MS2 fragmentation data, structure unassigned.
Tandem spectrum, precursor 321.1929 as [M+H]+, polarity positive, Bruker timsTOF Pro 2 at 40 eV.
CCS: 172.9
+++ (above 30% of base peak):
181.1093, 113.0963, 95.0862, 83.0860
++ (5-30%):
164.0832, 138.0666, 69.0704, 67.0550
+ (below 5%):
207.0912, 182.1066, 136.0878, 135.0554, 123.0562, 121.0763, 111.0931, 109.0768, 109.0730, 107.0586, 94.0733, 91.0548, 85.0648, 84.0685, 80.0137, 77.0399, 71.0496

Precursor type [M+H]+; M(neutral) = 321.1929 - 1.0073 = 320.1856 Da.
Candidates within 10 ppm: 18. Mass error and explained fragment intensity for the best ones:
C9H24N10OS +0.3 ppm, 97%
C16H24N4O3 +2.4 ppm, 99%
C10H25N8O2P +5.7 ppm, 99%
C9H21FN10O2 +7.3 ppm, 99%
C11H22F2N8O -8.9 ppm, 97%
Coverage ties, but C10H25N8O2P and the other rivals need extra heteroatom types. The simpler C16H24N4O3 is right (+2.4 ppm; RDBE 7).
Proposed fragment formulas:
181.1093 C8H13N4O+, loss of C8H12O2
138.0666 C6H8N3O+, loss of C10H17NO2
113.0963 C7H13O+, loss of C9H12N4O2
95.0862 C7H11+, loss of C9H14N4O3
83.0860 C6H11+, loss of C10H14N4O3
69.0704 C5H9+, loss of C11H16N4O3
67.0550 C5H7+, loss of C11H18N4O3
Name: 6-{4-[(2R,3R)-3-(propan-2-yl)oxolane-2-carbonyl]piperazin-1-yl}-2,3-dihydropyridazin-3-one; Formula: C16H24N4O3; SMILES: C1(C(C)C)CCOC1C(=O)N1CCN(c2ccc(=O)[nH]n2)CC1
